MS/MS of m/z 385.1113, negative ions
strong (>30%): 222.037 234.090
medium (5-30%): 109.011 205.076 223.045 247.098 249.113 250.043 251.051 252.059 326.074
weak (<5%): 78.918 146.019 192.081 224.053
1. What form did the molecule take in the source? [M-H]-
2. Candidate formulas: C21H22O5S (-0.6 ppm), C16H29Cl2O4P (+1.4 ppm), C13H21ClF6N2O2 (-2.6 ppm), C14H25ClFN2O5P (+3.1 ppm), C22H18N4OS (-4.0 ppm); 73 CHNOPSFCl formulas within 5 ppm
3. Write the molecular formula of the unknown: C22H18N4OS
4. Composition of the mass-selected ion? C22H17N4OS-
5. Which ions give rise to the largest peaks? 326.074 C20H12N3S-; 252.059 C14H10N3S-; 250.043 C14H8N3S-; 205.076 C14H9N2-; 109.011 C6H5S-
6. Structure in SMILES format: CNC(=O)c1ccccc1Sc1ccc2c(C=Cc3ccccn3)n[nH]c2c1
7. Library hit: Axitinib
8. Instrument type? Orbitrap ID-X
9. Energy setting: 60% (normalized)
